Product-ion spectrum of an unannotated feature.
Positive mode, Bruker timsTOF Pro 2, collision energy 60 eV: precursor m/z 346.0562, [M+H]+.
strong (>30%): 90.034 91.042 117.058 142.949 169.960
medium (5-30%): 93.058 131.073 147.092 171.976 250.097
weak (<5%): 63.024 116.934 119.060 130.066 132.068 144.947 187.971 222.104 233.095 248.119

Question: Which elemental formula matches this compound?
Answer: C16H16BrN3O
Question: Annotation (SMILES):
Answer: Cc1ccc(Br)c(C(=O)Nc2nccc(C)c2C2CC2)n1
Question: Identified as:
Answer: 3-bromo-N-(3-cyclopropyl-4-methylpyridin-2-yl)-6-methylpyridine-2-carboxamide
